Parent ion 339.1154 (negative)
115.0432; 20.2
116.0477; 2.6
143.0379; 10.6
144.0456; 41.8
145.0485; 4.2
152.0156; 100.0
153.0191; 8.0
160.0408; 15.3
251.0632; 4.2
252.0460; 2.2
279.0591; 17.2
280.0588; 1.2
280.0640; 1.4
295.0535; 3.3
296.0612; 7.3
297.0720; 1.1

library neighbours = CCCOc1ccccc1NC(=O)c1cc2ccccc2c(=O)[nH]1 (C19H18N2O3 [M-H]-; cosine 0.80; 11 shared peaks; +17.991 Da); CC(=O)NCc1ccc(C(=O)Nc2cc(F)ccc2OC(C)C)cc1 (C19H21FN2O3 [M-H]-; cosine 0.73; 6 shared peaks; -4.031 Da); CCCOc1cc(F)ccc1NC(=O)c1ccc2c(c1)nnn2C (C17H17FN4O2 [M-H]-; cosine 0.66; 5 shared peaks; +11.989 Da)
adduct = [M-H]-
neutral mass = 340.1223
formula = C19H17FN2O3
fragments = 296.0612 C16H9FN2O3-, 279.0591 C16H8FN2O2-, 251.0632 C15H8FN2O-, 160.0408 C9H6NO2-, 152.0156 C7H3FNO2-, 144.0456 C9H6NO-, 143.0379 C9H5NO-, 115.0432 C8H5N-
smiles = CC(C)Oc1ccc(F)cc1NC(=O)c1cc2ccccc2c(=O)[nH]1
instrument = Bruker timsTOF Pro 2
collision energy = 40 eV
ccs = 178.7
